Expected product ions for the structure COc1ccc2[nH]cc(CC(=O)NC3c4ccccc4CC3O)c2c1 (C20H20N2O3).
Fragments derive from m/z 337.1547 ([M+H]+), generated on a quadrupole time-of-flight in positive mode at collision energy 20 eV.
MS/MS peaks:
(133.066 30) (C9H9O+)
(160.077 100) (C10H10NO+)
(188.072 17) (C11H10NO2+)
(205.098 41) (C11H13N2O2+)
(274.124 10) (C19H16NO+)
(292.135 6) (C19H18NO2+)
(319.145 4) (C20H19N2O2+)
(337.156 3) (C20H21N2O3+)
